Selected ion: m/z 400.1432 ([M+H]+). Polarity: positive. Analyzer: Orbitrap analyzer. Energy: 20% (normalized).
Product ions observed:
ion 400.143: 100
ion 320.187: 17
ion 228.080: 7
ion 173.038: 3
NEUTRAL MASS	399.1365
CANDIDATE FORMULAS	C19H21N5O3S (-1.5 ppm), C13H24Cl2FN7O2 (+1.7 ppm), C14H25NO12 (-4.4 ppm); 68 CHNOPSFCl formulas within 5 ppm
FORMULA	C19H21N5O3S
FRAGMENTS	228.080 C9H14N3O2S+, 173.038 C6H9N2O2S+
RDBE	12
SMILES	N1(S(=O)(=O)c2c(C)nn(C)c2C)CC(n2nc(-c3ccccc3)ccc2=O)C1
